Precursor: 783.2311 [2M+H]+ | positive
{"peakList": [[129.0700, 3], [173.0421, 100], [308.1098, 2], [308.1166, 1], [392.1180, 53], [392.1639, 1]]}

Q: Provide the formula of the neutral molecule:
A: C20H17N5O2S
Q: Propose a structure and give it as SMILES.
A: O=C(COc1ccc(-n2cnnn2)cc1)NC(c1ccccc1)c1cccs1
Q: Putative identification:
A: N-[phenyl(thiophen-2-yl)methyl]-2-[4-(1H-1,2,3,4-tetrazol-1-yl)phenoxy]acetamide
Q: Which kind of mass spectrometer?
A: Bruker timsTOF Pro 2
Q: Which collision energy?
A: 20/40/60 eV combined
Q: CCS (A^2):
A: 274.7
